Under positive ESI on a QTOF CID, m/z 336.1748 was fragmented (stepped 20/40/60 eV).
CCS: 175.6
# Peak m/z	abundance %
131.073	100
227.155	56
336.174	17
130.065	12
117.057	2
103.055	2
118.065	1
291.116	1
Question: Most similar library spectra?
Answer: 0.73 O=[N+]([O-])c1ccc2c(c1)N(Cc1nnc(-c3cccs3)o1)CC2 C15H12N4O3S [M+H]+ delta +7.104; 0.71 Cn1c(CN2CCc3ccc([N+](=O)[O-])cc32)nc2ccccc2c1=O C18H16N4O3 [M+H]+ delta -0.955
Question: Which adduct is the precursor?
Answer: [M+H]+
Question: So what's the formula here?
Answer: C17H25N3O2S
Question: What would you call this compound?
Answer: 1-(4-cyano-2,2-dimethylbutyl)-N-ethyl-2,3-dihydro-1H-indole-6-sulfonamide
Question: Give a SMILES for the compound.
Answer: CCNS(=O)(=O)c1ccc2c(c1)N(CC(C)(C)CCC#N)CC2
